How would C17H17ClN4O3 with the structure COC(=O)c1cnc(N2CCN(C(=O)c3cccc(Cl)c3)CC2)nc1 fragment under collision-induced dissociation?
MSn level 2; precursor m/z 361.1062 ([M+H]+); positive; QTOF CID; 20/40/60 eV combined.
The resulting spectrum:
75.0232 [5] "C6H3+";
111.0003 [59] "C6H4Cl+";
138.9954 [100] "C7H4ClO+";
221.1038 [3] "C10H13N4O2+";
329.0800 [8] "C16H14ClN4O2+";
361.1070 [30] "C17H18ClN4O3+"
Ion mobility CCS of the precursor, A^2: 181.4
